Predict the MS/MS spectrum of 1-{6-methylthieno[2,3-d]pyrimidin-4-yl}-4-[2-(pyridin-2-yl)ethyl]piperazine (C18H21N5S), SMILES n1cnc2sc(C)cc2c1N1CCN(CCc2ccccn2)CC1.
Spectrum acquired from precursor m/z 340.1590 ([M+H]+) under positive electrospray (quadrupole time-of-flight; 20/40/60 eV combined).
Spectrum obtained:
{82.066, 6} [C5H8N+]
{149.017, 14} [C7H5N2S+]
{166.044, 11} [C7H8N3S+]
{190.043, 4} [C9H8N3S+]
{192.060, 97} [C9H10N3S+]
{218.075, 60} [C11H12N3S+]
{247.101, 100} [C12H15N4S+]
{340.159, 63} [C18H22N5S+]
Ion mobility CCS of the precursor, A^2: 185.1
